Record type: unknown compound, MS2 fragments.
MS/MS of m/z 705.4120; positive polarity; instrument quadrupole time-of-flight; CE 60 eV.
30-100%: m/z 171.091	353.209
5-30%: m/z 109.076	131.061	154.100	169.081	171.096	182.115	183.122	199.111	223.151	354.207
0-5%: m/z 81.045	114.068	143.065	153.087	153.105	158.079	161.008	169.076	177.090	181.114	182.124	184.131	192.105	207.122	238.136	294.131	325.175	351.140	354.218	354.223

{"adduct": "[2M+H]+", "formula": "C19H24N6O", "smiles": "CN(C)c1nc(CN(C)C2CCN(c3ccc(C#N)cc3)C2)cc(=O)[nH]1"}
